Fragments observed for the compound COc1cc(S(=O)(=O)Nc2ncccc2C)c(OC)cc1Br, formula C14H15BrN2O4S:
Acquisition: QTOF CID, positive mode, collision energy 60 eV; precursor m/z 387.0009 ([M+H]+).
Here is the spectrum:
Peak m/z	108.069	78.046	108.057	80.049	154.950	81.057	169.936	200.955	107.061	77.038	91.042	124.052
Relative intensity	100	75	44	41	36	27	22	22	20	18	17	15
ann	C6H8N2+	-	C7H8O+	C5H6N+	C6H4Br+	-	C6H3BrO+	C7H6BrO2+	C6H7N2+	C6H5+	C6H5N+	-
CCS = 177.1
